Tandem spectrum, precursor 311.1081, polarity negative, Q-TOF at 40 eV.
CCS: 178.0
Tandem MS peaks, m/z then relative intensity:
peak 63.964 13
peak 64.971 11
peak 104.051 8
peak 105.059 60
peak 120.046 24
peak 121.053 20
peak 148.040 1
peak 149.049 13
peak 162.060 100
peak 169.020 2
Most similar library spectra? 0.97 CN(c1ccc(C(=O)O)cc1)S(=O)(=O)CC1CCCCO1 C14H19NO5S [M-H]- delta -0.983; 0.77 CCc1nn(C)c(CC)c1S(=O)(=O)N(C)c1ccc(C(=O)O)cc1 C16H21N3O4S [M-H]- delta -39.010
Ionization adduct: [M-H]-
Assigned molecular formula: C14H20N2O4S
Peak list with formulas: 162.060 C6H12NO2S-, 149.049 C8H7NO2-, 121.053 C7H7NO-, 120.046 C7H6NO-, 105.059 C7H7N-
Elucidated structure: c1(C(=O)O)ccc(N(C)S(=O)(=O)N2CCCC(C)C2)cc1
